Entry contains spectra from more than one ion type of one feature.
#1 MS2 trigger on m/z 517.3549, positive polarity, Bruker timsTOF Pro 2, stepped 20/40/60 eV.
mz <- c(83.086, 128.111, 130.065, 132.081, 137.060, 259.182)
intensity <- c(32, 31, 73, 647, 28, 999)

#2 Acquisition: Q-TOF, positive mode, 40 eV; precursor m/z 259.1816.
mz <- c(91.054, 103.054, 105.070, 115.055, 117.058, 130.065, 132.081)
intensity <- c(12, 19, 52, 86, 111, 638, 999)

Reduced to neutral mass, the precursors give 258.1738 from 517.3549 as [2M+H]+; 258.1743 from 259.1816 as [M+H]+.
Which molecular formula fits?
C16H22N2O
What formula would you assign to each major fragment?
from the [2M+H]+ precursor, 259.182 C16H23N2O+; 132.081 C9H10N+; 130.065 C9H8N+; 83.086 C6H11+
Structure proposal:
N(C(=O)C1Cc2ccccc2CN1)C(C)CC1CC1
